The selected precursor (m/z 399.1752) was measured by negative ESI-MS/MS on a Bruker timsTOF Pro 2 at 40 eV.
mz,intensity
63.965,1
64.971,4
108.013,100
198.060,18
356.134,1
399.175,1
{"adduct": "[M-H]-", "formula": "C22H28N2O3S", "smiles": "C(=O)(NC(C)c1ccc2c(c1)CCCC2)c1cc(S(=O)(=O)N(C)C)ccc1C"}
